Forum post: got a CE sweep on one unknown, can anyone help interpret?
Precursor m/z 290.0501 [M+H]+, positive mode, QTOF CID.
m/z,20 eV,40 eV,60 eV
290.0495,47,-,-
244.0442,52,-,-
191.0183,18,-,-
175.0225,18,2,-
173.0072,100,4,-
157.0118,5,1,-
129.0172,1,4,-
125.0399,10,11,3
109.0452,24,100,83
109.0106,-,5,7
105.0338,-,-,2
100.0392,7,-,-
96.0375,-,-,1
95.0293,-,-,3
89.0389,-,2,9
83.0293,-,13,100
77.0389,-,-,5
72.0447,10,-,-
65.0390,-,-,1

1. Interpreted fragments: 244.0442 C10H11FNO3S+, 175.0225 C7H8FO2S+, 173.0072 C7H6FO2S+, 109.0452 C7H6F+
2. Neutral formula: C11H12FNO5S
3. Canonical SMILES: Cc1cccc(F)c1S(=O)(=O)N1CC(O)(C(=O)O)C1
